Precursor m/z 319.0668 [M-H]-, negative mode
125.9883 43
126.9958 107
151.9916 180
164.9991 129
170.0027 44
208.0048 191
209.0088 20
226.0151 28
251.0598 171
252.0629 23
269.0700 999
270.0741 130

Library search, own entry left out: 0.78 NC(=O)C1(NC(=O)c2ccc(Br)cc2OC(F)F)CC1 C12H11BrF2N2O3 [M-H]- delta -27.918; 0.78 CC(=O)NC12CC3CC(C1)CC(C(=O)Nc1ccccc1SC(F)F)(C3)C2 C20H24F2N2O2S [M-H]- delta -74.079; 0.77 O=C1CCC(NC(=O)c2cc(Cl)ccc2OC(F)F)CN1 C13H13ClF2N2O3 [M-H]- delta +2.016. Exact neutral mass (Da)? 320.0739. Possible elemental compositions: C13H15ClF2N2O3 (+0.5 ppm), C8H21ClN4O3S2 (-0.9 ppm), C15H19Cl2FO2 (-1.7 ppm), C13H17FO6S (+3.4 ppm); 76 CHNOPSFCl formulas within 10 ppm. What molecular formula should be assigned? C13H15ClF2N2O3. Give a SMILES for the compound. NC(=O)C(NC(=O)c1cc(Cl)ccc1OC(F)F)C(C)C. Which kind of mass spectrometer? Bruker timsTOF Pro 2. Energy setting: stepped 20/40/60 eV. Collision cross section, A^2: 166.8.
